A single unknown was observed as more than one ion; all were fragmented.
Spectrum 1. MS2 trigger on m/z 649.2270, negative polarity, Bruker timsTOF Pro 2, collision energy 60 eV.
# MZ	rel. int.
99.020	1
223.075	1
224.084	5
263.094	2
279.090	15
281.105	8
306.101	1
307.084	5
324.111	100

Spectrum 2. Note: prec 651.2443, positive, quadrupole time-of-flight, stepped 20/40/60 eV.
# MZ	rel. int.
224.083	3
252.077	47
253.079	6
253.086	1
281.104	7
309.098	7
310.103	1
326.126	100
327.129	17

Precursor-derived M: 325.1171 from 649.2270 as [2M-H]-; 325.1185 from 651.2443 as [2M+H]+.
Formula: C16H15N5O3
Fragments: from the [2M-H]- precursor, 324.111 C16H14N5O3-; 307.084 C16H11N4O3-; 281.105 C15H13N4O2-; 279.090 C15H11N4O2-; 224.084 C13H10N3O-
Name: 2-[(3-{1-methyl-2-oxo-1H,2H,3H-imidazo[4,5-b]pyridin-6-yl}phenyl)formamido]acetamide
Smiles: Cn1c(=O)[nH]c2ncc(-c3cccc(C(=O)NCC(N)=O)c3)cc21
